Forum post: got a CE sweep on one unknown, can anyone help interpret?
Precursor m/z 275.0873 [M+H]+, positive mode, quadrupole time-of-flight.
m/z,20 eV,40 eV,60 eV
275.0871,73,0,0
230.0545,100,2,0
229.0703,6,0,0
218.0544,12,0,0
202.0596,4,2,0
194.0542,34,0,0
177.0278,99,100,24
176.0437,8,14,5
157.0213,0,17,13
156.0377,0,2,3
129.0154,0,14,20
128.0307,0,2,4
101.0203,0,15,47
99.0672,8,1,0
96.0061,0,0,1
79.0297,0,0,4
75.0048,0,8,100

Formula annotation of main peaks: 194.0542 C6H7F3N3O+, 177.0278 C6H4F3N2O+, 176.0437 C6H5F3N3+, 157.0213 C6H3F2N2O+
Provide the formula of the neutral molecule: C9H9F3N6O
Inferred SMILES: Cc1c(C(F)(F)F)n[nH]c1C(=O)NCc1c[nH]nn1
Name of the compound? 4-methyl-N-[(1H-1,2,3-triazol-4-yl)methyl]-3-(trifluoromethyl)-1H-pyrazole-5-carboxamide
